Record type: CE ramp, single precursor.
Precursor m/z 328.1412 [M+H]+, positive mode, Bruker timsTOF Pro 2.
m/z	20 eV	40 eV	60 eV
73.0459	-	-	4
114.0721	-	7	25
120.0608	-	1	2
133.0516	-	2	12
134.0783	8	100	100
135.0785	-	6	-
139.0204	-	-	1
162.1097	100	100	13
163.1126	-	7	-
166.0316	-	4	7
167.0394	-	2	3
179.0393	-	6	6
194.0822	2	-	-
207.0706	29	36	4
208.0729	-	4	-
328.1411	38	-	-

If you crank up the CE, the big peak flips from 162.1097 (C8H14F2N+) to 134.0783 (C6H10F2N+).
FRAGMENTS: 207.0706 C9H11N4S+; 162.1097 C8H14F2N+; 134.0783 C6H10F2N+; 133.0516 C6H5N4+; 114.0721 C6H9FN+
FORMULA: C14H19F2N5S
SMILES: Cn1ncc2c(SCCCN3CCC(F)(F)CC3)ncnc21
NAME: 4,4-difluoro-1-[3-({1-methyl-1H-pyrazolo[3,4-d]pyrimidin-4-yl}sulfanyl)propyl]piperidine
